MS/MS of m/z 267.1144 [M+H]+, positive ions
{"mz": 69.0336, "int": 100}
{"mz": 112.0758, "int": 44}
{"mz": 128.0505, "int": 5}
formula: C13H15FN2O3
fragments: 128.0505 C6H7FNO+; 112.0758 C6H10NO+; 69.0336 C4H5O+
name: rac-(2R,4R)-N-(3-fluoro-2-hydroxyphenyl)-4-methyl-6-oxopiperidine-2-carboxamide
smiles: CC1CC(=O)NC(C(=O)Nc2cccc(F)c2O)C1
instrument: Bruker timsTOF Pro 2
collision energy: 40 eV
ccs: 163.0
